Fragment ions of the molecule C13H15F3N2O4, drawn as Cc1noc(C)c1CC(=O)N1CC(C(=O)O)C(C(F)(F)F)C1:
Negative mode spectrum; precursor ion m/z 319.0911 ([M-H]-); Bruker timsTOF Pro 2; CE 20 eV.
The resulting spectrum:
- big peaks [30-100%]: 182.043, 319.091
- mid-size peaks [5-30%]: 94.029, 135.056
- small peaks [0-5%]: 142.032, 153.067, 162.037, 235.089, 299.085
